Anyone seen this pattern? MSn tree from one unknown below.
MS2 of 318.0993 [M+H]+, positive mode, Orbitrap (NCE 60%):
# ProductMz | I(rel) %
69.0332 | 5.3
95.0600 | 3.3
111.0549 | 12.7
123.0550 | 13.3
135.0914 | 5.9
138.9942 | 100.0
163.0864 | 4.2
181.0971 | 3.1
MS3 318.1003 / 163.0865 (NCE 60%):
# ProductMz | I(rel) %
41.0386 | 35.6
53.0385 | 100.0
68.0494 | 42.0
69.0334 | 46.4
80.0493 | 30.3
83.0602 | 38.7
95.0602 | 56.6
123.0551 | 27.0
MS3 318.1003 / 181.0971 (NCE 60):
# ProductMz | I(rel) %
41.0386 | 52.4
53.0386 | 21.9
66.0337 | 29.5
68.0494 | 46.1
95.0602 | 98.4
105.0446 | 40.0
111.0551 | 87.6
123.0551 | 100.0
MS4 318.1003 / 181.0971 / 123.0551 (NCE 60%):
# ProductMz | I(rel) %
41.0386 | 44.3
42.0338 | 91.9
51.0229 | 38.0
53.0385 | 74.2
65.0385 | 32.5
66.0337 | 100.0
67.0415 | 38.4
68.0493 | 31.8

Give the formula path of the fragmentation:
C16H17ClN3O2+, minus C7H6ClNO gives C9H11N2O+
Q: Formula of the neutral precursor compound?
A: C16H16ClN3O2
Q: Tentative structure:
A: C1C(Cn2nc(C)ccc2=O)CN1C(=O)c1ccccc1Cl
